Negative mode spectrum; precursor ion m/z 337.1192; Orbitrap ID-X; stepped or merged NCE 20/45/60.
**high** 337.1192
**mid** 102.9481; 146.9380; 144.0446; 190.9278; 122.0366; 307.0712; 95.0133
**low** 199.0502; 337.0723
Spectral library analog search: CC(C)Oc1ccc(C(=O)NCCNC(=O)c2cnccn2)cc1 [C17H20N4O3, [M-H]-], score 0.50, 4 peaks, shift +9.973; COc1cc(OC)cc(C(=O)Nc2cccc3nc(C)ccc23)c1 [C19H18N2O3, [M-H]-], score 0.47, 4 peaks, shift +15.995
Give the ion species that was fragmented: [M-H]-
Neutral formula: C19H18N2O4
Fragment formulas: 307.0712 C17H11N2O4-; 199.0502 C11H7N2O2-; 144.0446 C9H6NO-; 122.0366 C7H6O2-
Hydrogen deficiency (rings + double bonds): 12
Q: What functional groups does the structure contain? amide; methoxy; benzene ring; pyridine; furan
Structure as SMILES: COc1cc(OC)cc(C(=O)NCc2cncc(-c3ccco3)c2)c1
